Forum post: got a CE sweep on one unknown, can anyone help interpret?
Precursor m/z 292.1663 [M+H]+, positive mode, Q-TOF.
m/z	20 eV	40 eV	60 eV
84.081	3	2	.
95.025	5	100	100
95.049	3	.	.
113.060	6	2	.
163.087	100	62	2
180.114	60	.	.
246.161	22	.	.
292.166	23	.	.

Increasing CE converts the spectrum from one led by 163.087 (C9H11N2O+) to one led by 95.025 (C4H3N2O+).
Assigned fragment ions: 246.161 C14H20N3O+; 180.114 C9H14N3O+; 163.087 C9H11N2O+; 95.025 C4H3N2O+. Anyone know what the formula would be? C15H21N3O3. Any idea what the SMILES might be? CC(NC(=O)c1ccn(C2CCCC2)n1)(C(=O)O)C1CC1. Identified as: 2-[(1-cyclopentyl-1H-pyrazol-3-yl)formamido]-2-cyclopropylpropanoic acid.
